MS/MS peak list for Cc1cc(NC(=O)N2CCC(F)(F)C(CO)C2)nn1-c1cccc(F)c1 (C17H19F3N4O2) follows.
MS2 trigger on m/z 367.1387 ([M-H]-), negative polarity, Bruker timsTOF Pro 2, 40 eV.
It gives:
92.0505   3%, 100.0569   13% C5H7FN-, 106.0297   13%, 108.0452   7% C6H6NO-, 110.0412   5% C6H5FN-, 122.0355   8% C5H4N3O-, 130.0671   7% C6H9FNO-, 136.0399   6% C7H6NO2-, 190.0788   100% C10H9FN3-, 216.0580   58% C11H7FN3O-, 317.1229   6%
CCS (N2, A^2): 188.1
